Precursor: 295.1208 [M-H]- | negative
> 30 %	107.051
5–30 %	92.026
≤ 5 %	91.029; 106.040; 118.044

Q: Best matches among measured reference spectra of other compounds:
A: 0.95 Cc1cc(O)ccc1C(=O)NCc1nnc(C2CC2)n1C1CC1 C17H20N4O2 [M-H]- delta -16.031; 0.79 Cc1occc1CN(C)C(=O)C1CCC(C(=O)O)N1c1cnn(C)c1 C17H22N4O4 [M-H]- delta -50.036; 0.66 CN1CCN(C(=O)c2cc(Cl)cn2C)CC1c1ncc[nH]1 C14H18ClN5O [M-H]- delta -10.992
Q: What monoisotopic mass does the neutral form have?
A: 296.1273
Q: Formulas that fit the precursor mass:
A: C16H16N4O2 (+2.5 ppm), C16H24OS2 (+4.1 ppm), C15H20O6 (+7.1 ppm), C9H13FN10O (+7.7 ppm); 30 CHNOPSFCl formulas within 10 ppm
Q: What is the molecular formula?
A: C16H16N4O2
Q: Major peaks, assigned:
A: 107.051 C7H7O-
Q: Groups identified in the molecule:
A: amide; benzene ring; pyridine
Q: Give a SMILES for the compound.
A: Cc1cccc(OCC(=O)NCc2nnc3ccccn23)c1
Q: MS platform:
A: Bruker timsTOF Pro 2
Q: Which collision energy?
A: 60 eV
Q: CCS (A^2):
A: 166.7
